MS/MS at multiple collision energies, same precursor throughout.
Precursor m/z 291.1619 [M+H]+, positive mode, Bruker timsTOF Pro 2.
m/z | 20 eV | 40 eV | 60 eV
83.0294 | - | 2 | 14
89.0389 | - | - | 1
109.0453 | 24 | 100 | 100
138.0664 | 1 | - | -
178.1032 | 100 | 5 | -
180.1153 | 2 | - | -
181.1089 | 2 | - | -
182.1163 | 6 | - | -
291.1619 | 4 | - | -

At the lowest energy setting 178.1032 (C11H13FN+) is the base peak; at the highest, 109.0453 (C7H6F+) is.
fragments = 178.1032 C11H13FN+, 109.0453 C7H6F+
formula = C15H19FN4O
smiles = CN(C)c1noc(CN(Cc2ccccc2F)C2CC2)n1
